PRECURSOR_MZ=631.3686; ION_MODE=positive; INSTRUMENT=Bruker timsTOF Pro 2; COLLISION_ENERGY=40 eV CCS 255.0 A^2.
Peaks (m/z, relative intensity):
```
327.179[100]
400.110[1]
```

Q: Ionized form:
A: [2M+Na]+
Q: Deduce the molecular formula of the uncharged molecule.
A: C16H24N4O2
Q: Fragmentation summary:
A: 327.179 C16H24N4NaO2+
Q: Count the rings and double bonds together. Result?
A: 7
